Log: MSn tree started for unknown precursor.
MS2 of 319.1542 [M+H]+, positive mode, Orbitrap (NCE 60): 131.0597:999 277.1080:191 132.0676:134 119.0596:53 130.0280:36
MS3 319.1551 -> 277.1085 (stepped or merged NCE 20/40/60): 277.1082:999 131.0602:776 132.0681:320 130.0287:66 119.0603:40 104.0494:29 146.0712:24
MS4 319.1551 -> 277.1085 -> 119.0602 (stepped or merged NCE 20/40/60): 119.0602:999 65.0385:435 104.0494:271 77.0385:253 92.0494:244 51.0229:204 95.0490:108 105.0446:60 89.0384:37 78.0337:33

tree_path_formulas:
C19H19N4O+ -(C3H6)-> C16H13N4O+ -(C9H6N2O)-> C7H7N2+
Formula	C19H18N4O
Smiles	CC(C)n1cnc2cc(CNC(=O)c3ccc(C#N)cc3)ccc21
Name	4-CYANO-N-{[1-(PROPAN-2-YL)-1H-1,3-BENZODIAZOL-5-YL]METHYL}BENZAMIDE
